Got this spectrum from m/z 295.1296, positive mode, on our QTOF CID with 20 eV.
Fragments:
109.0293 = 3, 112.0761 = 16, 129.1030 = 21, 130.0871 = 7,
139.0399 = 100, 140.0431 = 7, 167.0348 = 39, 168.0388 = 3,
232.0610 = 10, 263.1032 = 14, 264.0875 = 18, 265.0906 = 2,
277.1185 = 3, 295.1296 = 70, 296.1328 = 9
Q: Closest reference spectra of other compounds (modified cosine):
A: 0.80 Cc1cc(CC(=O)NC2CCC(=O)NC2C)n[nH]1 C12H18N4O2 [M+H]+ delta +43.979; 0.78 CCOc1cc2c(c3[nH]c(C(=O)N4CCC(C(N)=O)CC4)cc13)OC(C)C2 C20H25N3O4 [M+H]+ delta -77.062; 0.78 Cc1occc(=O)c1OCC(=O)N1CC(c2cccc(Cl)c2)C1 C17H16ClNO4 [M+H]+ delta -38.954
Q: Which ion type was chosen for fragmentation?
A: [M+H]+
Q: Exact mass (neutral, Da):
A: 294.1216
Q: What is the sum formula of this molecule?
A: C14H18N2O5
Q: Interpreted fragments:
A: 264.0875 C13H14NO5+, 167.0348 C8H7O4+, 139.0399 C7H7O3+, 129.1030 C6H13N2O+, 112.0761 C6H10NO+
Q: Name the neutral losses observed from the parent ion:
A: CH5N (methylamine) to 264.0875
Q: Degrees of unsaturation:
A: 7
Q: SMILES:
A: COC(=O)Cc1occc1C(=O)NC1CCC(=O)N(C)C1
